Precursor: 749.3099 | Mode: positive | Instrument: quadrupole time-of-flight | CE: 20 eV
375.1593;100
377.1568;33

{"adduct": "[2M+H]+", "formula": "C19H23ClN4O2"}
